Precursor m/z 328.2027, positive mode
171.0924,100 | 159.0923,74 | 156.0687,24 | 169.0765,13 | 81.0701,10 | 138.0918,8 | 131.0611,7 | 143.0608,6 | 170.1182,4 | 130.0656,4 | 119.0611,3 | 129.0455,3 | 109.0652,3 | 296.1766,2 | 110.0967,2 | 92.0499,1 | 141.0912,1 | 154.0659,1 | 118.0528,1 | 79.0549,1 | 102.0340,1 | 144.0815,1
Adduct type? [M+H]+. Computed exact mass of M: 327.1947. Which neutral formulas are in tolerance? C19H25N3O2 (+2.3 ppm), C13H27F2N3O4 (-4.7 ppm), C15H31ClFNO3 (-6.8 ppm); 27 CHNOPSFCl formulas within 10 ppm. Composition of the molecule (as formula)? C19H25N3O2. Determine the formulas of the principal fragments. 171.0924 C11H11N2+, 169.0765 C11H9N2+, 159.0923 C10H11N2+, 156.0687 C10H8N2+, 143.0608 C9H7N2+, 138.0918 C8H12NO+, 131.0611 C8H7N2+, 81.0701 C6H9+. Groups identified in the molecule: ester, methoxy, secondary amine, benzene ring, imidazole. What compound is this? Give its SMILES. COC(=O)C1CCC(NCc2nc3ccccc3n2C2CC2)CC1. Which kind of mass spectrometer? Bruker timsTOF Pro 2. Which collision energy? 40 eV. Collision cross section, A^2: 178.7.
